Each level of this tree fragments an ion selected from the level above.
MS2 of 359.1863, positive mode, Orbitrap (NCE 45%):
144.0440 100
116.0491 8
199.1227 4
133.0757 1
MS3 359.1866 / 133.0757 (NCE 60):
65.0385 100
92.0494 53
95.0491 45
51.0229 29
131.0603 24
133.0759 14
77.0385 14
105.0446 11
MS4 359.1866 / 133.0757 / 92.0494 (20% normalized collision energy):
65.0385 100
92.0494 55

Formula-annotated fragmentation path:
C22H23N4O+, minus C14H14N2O gives C8H9N2+, minus C2H3N gives C6H6N+
1. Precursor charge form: [M+H]+
2. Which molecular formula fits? C22H22N4O
3. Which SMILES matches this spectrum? Cc1cc(C#N)ccc1C(=O)N1CCC(Cc2nc3ccccc3[nH]2)CC1
